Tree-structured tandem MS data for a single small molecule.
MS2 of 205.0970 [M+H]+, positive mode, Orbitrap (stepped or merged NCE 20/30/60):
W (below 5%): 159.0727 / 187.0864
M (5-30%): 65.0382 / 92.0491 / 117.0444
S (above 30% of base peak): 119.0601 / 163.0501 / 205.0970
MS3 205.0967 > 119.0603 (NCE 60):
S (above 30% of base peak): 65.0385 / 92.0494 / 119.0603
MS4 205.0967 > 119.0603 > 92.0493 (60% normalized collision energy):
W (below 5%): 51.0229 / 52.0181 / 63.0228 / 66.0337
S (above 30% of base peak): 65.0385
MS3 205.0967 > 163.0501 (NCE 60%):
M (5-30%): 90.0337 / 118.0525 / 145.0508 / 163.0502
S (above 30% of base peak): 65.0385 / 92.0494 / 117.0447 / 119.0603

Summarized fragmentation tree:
C11H13N2O2+ -(C4H6O2)-> C7H7N2+ -(CHN)-> C6H6N+
C11H13N2O2+ -(C3H6)-> C8H7N2O2+
formula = C11H12N2O2
smiles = CC(C)n1cnc2cc(C(=O)O)ccc21
